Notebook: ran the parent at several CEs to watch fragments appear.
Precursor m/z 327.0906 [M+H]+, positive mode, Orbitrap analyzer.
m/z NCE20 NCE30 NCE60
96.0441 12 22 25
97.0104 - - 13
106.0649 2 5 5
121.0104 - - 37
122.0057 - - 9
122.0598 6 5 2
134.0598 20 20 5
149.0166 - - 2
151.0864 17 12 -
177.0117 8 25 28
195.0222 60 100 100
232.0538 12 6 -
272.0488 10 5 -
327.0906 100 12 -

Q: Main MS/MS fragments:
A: 232.0538 C11H10N3OS+; 177.0117 C8H5N2OS+; 151.0864 C8H11N2O+; 134.0598 C8H8NO+; 96.0441 C5H6NO+
Q: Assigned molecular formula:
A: C16H14N4O2S
Q: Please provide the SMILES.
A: O=C(c1cc(-c2cccs2)[nH]n1)N1CC(Oc2cccnc2)C1
